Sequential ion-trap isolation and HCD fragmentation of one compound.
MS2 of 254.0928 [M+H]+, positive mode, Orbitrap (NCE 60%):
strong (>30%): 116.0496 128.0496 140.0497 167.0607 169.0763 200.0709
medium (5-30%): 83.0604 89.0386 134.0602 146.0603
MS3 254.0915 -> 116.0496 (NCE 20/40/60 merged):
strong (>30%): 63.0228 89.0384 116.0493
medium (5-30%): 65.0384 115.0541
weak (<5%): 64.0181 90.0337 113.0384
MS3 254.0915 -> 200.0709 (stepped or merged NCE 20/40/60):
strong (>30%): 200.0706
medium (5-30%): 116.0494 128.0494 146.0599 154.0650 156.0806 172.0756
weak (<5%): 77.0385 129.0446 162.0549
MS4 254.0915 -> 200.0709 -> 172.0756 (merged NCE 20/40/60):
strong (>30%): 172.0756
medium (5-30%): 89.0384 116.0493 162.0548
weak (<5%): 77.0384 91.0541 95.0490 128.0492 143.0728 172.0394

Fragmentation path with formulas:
C14H12N3O2+ -(C2H2N2)-> C12H10NO2+ -(CO)-> C11H10NO+
{"formula": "C14H11N3O2", "smiles": "Cc1nccn1-c1cc(C(=O)O)c2ccccc2n1"}
